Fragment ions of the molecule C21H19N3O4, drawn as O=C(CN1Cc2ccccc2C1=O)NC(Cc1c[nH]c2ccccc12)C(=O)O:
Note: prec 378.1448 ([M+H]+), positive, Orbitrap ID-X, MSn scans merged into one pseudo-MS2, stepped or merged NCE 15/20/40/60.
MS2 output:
ProductMz;Abund;ion
146.0599;100;C9H8NO+
174.0551;51;C10H8NO2+
91.0541;48;C7H7+
65.0385;9;
119.0490;7;C8H7O+
90.0463;6;C7H6+
181.0760;5;C12H9N2+
89.0385;4;C7H5+
117.0572;4;C8H7N+
118.0412;3;C8H6O+
314.1287;3;C20H16N3O+
378.1449;3;C21H20N3O4+
